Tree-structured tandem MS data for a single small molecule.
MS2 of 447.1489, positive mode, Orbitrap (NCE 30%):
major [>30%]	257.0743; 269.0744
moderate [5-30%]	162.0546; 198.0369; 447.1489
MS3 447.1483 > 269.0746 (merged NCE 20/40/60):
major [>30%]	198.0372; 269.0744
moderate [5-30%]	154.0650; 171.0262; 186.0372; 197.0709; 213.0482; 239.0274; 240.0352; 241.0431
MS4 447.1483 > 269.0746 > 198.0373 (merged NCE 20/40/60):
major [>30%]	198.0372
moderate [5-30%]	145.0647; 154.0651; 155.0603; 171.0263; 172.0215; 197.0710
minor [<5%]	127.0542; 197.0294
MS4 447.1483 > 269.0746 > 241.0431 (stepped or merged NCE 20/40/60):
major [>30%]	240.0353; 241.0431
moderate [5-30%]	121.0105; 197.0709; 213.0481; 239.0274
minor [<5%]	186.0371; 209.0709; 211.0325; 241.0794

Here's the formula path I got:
C24H23N4O3S+ -(C9H10N2O2)-> C15H13N2OS+ -(C3H5NO)-> C12H8NS+
C24H23N4O3S+ -(C9H10N2O2)-> C15H13N2OS+ -(C2H4)-> C13H9N2OS+
{"adduct": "[M+H]+", "formula": "C24H22N4O3S", "smiles": "CCN1C(=O)c2cccnc2Sc2cc(CNC(=O)c3ccc(NC(C)=O)cc3)ccc21", "name": "4-ACETAMIDO-N-[(6-ETHYL-5-OXO-5,6-DIHYDROPYRIDO[2,3-B][1,5]BENZOTHIAZEPIN-9-YL)METHYL]BENZAMIDE"}
